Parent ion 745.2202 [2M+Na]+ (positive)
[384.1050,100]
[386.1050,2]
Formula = C19H20FNO3S
Precursor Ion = C38H40F2N2NaO6S2+
Instrument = Bruker timsTOF Pro 2
Collision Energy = 40 eV
Ccs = 268.5
